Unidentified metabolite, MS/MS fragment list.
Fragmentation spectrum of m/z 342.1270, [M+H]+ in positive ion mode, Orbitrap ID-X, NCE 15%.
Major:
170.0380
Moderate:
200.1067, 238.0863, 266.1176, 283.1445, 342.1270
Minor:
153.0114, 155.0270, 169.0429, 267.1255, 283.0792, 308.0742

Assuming [M+H]+, subtracting the adduct gives 342.1270 - 1.0073 = 341.1197 Da for the neutral.
Formula: C18H19N3O2S, -0.2 ppm, RDBE 11 (one of 31 candidates at 5 ppm).
Key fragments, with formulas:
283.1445 C17H19N2O2+, loss of CHNS
267.1255 C17H17NO2+, loss of CH3N2S
266.1176 C17H16NO2+, loss of CH4N2S
238.0863 C15H12NO2+, loss of C3H8N2S
200.1067 C13H14NO+, loss of C5H6N2OS
170.0380 C6H8N3OS+, loss of C12H12O
This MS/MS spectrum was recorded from CCOc1ccc2ccccc2c1C1NC(=S)NC(C)=C1C(N)=O, which has the formula C18H19N3O2S.
Chiral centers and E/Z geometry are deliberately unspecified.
